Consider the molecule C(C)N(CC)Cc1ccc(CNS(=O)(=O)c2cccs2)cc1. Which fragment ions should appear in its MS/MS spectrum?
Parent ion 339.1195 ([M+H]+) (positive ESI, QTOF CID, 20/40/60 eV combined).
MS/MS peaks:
91.0544 : 100 (C7H7+) | 118.0654 : 72 (C8H8N+) | 339.1200 : 35 (C16H23N2O2S2+) | 266.0304 : 22 (C12H12NO2S2+) | 247.0898 : 7 | 96.0810 : 4 | 72.0805 : 3 (C4H10N+) | 130.9622 : 3 (C4H3OS2+) | 268.0269 : 3
